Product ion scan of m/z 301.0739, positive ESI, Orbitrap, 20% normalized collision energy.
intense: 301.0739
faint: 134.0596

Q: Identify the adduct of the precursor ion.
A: [M+H]+
Q: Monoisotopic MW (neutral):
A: 300.0666
Q: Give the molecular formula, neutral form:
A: C16H13ClN2O2
Q: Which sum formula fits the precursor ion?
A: C16H14ClN2O2+
Q: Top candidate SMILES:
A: Cc1ccc2oc(C(=O)NCc3ccc(Cl)cc3)cc2n1
